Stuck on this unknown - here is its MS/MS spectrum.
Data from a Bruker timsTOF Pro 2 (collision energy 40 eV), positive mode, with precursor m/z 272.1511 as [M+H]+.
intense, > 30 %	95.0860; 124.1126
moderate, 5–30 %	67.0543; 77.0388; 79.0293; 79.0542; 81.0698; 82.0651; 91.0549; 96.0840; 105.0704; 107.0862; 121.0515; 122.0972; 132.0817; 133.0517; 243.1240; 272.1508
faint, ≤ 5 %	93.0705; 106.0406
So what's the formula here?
C14H17N5O
Propose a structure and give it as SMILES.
c1cc(-c2noc(C34CCCCC3NCC4)n2)ncn1
Which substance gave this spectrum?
rac-(3aR,7aS)-3a-[3-(pyrimidin-4-yl)-1,2,4-oxadiazol-5-yl]-octahydro-1H-indole
